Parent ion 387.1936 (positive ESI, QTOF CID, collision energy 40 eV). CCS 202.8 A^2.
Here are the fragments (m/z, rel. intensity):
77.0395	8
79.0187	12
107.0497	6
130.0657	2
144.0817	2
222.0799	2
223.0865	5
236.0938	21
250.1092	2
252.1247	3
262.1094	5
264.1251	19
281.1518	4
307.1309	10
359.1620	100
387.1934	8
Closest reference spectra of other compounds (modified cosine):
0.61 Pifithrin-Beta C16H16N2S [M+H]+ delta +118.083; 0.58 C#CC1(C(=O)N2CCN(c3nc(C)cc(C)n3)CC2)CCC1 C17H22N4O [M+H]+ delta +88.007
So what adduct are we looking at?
[M+H]+
Formulas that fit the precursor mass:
C16H27ClF4N4 (+0.7 ppm), C22H22N6O (+2.1 ppm), C17H28FN4O3P (-5.1 ppm), C18H30ClF3O3 (+7.2 ppm); 80 CHNOPSFCl formulas within 10 ppm
Which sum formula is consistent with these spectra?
C22H22N6O
Assign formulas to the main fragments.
359.1620 C20H19N6O+; 307.1309 C16H15N6O+; 264.1251 C15H14N5+; 236.0938 C13H10N5+; 79.0187 C5H3O+
Can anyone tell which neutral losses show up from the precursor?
C2H4 (ethylene) to 359.1620
Annotated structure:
O=C(C#CC1CCC1)NCCC1CN(c2ncnc3[nH]ncc23)c2ccccc21
Name:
3-cyclobutyl-N-[2-(1-{1H-pyrazolo[3,4-d]pyrimidin-4-yl}-2,3-dihydro-1H-indol-3-yl)ethyl]prop-2-ynamide
